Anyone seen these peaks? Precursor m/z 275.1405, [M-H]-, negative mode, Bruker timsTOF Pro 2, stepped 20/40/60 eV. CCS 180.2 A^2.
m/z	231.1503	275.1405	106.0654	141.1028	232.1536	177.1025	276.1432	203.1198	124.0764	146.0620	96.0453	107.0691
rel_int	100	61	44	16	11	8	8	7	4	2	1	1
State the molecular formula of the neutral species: C15H20N2O3. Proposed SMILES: Cc1cc(NC(=O)CN(C)C2CCC2)cc(C(=O)O)c1.
